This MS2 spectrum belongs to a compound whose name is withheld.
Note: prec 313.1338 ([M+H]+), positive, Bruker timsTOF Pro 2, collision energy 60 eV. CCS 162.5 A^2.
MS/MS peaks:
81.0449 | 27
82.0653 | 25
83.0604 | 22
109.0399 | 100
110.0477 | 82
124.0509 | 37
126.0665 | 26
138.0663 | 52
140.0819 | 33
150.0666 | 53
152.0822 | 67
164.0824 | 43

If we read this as [M+H]+, the neutral should be 313.1338 - 1.0073 = 312.1265 Da.
Of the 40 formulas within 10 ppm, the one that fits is C13H20N4O3S (+2.9 ppm, RDBE 6).
Fragment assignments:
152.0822 C7H10N3O+, loss of C6H11NO2S
150.0666 C7H8N3O+, loss of C6H13NO2S
138.0663 C6H8N3O+, loss of C7H13NO2S
110.0477 C5H6N2O+, loss of C8H15N2O2S
109.0399 C5H5N2O+, loss of C8H16N2O2S
Correct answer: COc1ccnc(N2CCCN(S(=O)(=O)C3CC3)CC2)n1 with formula C13H20N4O3S
